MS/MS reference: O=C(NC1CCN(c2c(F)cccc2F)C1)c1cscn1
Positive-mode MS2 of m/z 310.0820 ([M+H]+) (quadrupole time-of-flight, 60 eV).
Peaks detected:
small [≤ 5 %] at m/z 74.016 / 102.035 / 111.002 / 113.982 / 122.041 / 128.032 [C6H4F2N+] / 154.047 [C8H6F2N+] / 180.062 [C10H8F2N+] / 182.078 [C10H10F2N+].
medium [5–30 %] at m/z 75.023 [C6H3+] / 83.991 [C3H2NS+] / 95.030 / 100.019 / 113.020 [C6H3F2+] / 127.037 [C7H5F2+] / 142.047 [C7H6F2N+] / 148.031.
large [> 30 %] at m/z 111.986 [C4H2NOS+] / 120.025 / 140.032 [C7H4F2N+].
